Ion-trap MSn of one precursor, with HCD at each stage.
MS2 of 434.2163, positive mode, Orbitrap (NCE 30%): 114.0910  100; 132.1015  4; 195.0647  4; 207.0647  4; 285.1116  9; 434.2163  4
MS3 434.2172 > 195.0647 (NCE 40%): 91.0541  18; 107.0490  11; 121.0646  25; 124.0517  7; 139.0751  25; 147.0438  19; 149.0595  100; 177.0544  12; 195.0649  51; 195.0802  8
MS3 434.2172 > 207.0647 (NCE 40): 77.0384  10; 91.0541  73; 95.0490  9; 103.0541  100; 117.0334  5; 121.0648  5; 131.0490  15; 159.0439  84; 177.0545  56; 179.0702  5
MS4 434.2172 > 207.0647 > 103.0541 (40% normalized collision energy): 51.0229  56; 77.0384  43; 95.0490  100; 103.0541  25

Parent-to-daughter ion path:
C23H32NO7+ -(C13H21NO3)-> C10H11O4+
C23H32NO7+ -(C12H21NO3)-> C11H11O4+ -(C3H4O4)-> C8H7+
- Which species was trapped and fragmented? [M+H]+
- MolecularFormula: C23H31NO7
- Structural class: Isobenzofuranones
- Best-matching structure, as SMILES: COc1c(C)c2c(c(O)c1CC=C(C)CCC(=O)OCCN1CCOCC1)C(=O)OC2
- Identify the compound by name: mycophenolate mofetil
